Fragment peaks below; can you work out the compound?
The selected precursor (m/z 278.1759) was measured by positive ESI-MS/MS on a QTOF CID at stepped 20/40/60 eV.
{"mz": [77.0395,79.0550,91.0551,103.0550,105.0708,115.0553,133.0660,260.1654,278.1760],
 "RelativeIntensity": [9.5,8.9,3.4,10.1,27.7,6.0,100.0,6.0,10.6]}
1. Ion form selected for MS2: [M+H]+
2. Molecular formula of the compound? C16H23NO3
3. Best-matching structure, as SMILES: CCc1ccccc1C(=O)NCC(CO)C1CCOC1
